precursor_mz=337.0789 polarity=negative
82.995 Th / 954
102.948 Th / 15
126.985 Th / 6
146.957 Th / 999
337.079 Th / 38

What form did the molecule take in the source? [M-H]-. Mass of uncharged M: 338.0871. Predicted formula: C14H18N4O2S2. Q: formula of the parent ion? C14H17N4O2S2-. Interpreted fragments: 82.995 C4H3S-. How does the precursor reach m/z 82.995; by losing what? C10H14N4O2S. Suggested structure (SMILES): Cc1nc(N2CCCC2)nc(C)c1NS(=O)(=O)c1cccs1. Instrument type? Orbitrap ID-X. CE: 45% (normalized).
